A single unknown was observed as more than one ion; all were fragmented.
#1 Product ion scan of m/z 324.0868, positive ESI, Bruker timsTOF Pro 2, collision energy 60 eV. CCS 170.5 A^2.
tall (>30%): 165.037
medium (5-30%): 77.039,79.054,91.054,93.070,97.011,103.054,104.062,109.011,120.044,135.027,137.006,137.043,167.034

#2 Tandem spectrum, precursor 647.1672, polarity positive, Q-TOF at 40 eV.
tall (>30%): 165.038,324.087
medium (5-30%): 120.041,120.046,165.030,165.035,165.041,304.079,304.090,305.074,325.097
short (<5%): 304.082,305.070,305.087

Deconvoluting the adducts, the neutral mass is 323.0795 from 324.0868 as [M+H]+, 323.0800 from 647.1672 as [2M+H]+.
FORMULA	C16H15F2NO2S
FRAGMENTS	from the [M+H]+ precursor, 120.044 C7H6NO+, 109.011 C6H5S+, 97.011 C5H5S+, 79.054 C6H7+, 77.039 C6H5+
SMILES	O=C(Nc1ccccc1OC(F)F)c1cc2c(s1)CCCC2
